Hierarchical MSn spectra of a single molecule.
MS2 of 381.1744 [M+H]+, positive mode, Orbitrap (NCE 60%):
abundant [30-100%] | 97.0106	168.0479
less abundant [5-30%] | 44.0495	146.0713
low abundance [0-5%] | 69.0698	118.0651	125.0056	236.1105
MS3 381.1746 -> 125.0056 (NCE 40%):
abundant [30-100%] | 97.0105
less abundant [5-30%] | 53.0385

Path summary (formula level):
C21H25N4OS+ -(C15H20N4)-> C6H5OS+
Question: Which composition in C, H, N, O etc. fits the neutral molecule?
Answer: C21H24N4OS
Question: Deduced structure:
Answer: O=C(Cc1cccs1)N(CCn1ccc(-c2ccncc2)n1)C1CCCC1
